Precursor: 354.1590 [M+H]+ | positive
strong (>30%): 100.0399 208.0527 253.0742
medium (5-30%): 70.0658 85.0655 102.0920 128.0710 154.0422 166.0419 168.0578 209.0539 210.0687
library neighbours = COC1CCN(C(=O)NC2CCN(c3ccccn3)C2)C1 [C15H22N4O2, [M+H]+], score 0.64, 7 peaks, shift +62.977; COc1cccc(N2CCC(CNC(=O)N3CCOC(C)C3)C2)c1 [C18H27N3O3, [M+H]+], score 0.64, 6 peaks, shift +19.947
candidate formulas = C10H24ClN9OS (+1.2 ppm), C17H24ClN3O3 (+3.1 ppm), C11H22F2N7O2P (-6.6 ppm), C12H22ClF2N7O (-7.1 ppm); 53 CHNOPSFCl formulas within 10 ppm
formula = C17H24ClN3O3
precursor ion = C17H25ClN3O3+
fragments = 253.0742 C12H14ClN2O2+; 210.0687 C11H13ClNO+; 208.0527 C11H11ClNO+; 168.0578 C9H11ClN+; 166.0419 C9H9ClN+; 128.0710 C6H10NO2+; 102.0920 C5H12NO+; 100.0399 C4H6NO2+
diagnostic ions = 70.0658 = pyrrolinium (proline/pyrrolidine immonium)
smiles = COC1CCN(C(=O)NCC2CN(c3ccc(Cl)cc3)CCO2)C1
instrument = Bruker timsTOF Pro 2
collision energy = 40 eV
ccs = 182.2
